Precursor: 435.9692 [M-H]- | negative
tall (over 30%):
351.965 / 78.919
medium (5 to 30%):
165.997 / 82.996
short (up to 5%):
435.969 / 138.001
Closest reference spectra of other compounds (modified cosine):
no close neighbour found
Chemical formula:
C18H16BrNO3S2
Annotate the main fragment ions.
351.965 C14H11BrNO3S-, 165.997 C7H4NO2S-, 138.001 C6H4NOS-, 82.996 C4H3S-, 78.919 Br-
Determine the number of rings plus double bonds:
11
What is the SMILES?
COc1ccc(Br)c(C(=O)NCC(O)(c2ccsc2)c2cccs2)c1
Instrument:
Orbitrap ID-X, MSn scans merged into one pseudo-MS2
Energy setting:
NCE 15/20/40/60 merged
